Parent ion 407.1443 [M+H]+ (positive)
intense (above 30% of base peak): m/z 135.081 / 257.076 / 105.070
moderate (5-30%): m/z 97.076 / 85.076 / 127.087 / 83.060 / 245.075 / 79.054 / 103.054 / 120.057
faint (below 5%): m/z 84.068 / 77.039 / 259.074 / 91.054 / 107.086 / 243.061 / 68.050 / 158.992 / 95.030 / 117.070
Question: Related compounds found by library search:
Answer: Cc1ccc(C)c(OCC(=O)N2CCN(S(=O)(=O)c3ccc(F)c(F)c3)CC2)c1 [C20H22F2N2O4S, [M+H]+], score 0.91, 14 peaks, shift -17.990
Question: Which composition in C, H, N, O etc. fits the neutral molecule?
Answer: C20H23FN2O4S
Question: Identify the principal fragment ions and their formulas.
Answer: 245.075 C10H14FN2O2S+, 127.087 C6H11N2O+, 105.070 C8H9+, 103.054 C8H7+, 97.076 C5H9N2+, 85.076 C4H9N2+, 83.060 C4H7N2+, 79.054 C6H7+
Question: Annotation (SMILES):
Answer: CCc1ccccc1OCC(=O)N1CCN(S(=O)(=O)c2ccc(F)cc2)CC1
Question: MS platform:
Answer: Bruker timsTOF Pro 2
Question: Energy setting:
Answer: 40 eV
Question: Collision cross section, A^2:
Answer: 196.8
